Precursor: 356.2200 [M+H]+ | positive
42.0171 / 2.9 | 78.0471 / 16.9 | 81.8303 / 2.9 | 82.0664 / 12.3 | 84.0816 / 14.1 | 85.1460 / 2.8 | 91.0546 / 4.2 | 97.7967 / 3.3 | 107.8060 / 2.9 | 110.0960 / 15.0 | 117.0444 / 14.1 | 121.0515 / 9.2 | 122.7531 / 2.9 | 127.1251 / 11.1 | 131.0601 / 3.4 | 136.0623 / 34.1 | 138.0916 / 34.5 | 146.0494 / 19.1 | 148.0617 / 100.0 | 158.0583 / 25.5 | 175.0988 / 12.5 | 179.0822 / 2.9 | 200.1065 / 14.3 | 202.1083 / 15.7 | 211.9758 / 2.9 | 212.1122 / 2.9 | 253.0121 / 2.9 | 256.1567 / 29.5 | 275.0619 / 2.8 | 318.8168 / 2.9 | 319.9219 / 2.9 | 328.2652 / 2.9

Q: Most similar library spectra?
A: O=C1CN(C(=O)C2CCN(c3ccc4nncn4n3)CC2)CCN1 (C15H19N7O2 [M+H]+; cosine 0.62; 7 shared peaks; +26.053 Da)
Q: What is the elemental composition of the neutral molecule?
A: C18H25N7O
Q: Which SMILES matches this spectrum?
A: CN1CC2CCC(C1)N2C(=O)C1CCN(c2ccc3nncn3n2)CC1
Q: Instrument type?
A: Bruker timsTOF Pro 2
Q: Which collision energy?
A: 60 eV
Q: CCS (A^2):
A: 199.1
